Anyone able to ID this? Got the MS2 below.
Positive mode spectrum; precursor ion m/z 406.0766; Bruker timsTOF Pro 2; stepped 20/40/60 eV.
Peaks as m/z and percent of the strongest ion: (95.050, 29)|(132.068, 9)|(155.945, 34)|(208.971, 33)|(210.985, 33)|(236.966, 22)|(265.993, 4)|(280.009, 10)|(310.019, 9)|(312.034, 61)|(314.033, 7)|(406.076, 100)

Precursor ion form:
[M+H]+
Composition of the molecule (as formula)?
C18H20BrN3O3
Q: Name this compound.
6-bromo-N-(2-methoxyethyl)-2-methyl-N-[(5-methylfuran-2-yl)methyl]imidazo[1,2-a]pyridine-3-carboxamide
Structure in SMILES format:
COCCN(Cc1ccc(C)o1)C(=O)c1c(C)nc2ccc(Br)cn12
